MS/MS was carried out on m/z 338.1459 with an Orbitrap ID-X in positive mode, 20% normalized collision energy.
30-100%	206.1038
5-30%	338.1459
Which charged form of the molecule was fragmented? [M+H]+
Enter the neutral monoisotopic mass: 337.1386
Neutral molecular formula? C14H19N5O5
Major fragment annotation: 206.1038 C9H12N5O+
Loss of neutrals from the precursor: C5H8O4 (an anhydropentose) to 206.1038
Note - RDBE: 8
Enter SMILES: OCC1OC(n2cnc3c(NC4CCOC4)ncnc32)C(O)C1O
Q: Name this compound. Tecadenoson
